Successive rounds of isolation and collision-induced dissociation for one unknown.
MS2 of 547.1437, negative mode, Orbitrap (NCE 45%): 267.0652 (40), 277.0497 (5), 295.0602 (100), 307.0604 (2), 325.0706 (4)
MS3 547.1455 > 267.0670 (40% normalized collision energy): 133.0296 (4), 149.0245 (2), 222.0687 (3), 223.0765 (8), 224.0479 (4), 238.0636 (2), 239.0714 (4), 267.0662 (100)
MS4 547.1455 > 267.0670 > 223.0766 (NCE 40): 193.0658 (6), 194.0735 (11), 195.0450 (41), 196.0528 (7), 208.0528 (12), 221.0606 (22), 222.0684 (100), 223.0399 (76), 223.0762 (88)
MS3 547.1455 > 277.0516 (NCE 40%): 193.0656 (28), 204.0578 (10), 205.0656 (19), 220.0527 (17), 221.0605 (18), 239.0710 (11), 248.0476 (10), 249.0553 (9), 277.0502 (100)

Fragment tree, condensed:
C26H27O13- -(C10H16O9)-> C16H11O4- -(CO2)-> C15H11O2-
C26H27O13- -(C9H18O9)-> C17H9O4-
1. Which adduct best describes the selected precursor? [M-H]-
2. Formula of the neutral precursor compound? C26H28O13
3. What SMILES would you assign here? C1(O)COC(OCC2OC(c3c(O)ccc4c(=O)c(-c5ccc(O)cc5)coc34)C(O)C(O)C2O)C(O)C1O
4. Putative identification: Puerarin 6''-O-xyloside
